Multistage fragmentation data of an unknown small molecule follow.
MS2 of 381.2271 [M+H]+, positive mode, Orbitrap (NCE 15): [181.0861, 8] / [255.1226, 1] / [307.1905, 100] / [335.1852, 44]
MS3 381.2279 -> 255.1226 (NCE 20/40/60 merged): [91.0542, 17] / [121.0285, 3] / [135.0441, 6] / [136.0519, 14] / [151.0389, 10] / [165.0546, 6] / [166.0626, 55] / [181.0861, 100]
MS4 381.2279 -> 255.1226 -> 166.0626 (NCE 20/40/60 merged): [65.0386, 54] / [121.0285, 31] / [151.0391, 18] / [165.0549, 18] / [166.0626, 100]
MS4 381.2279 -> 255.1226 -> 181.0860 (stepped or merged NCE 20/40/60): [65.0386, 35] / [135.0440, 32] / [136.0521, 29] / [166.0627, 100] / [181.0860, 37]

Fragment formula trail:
C21H33O6+ -(C8H14O)-> C13H19O5+ -(C4H9O2)-> C9H10O3+
C21H33O6+ -(C8H14O)-> C13H19O5+ -(C3H6O2)-> C10H13O3+
1. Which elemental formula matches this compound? C21H32O6
2. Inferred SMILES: CCCCCCCC(=O)c1cc(OC)c(OC)c(OC)c1CC(=O)OCC
